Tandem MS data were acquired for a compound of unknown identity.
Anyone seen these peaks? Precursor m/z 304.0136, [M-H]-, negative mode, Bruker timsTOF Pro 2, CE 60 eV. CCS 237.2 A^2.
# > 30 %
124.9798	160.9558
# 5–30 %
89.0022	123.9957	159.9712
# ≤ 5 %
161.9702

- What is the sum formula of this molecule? C12H13Cl2NO4
- Notes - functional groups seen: carboxylic acid; amide; benzene ring; aryl chloride
- Structure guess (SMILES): CC(CNC(=O)COc1ccc(Cl)cc1Cl)C(=O)O
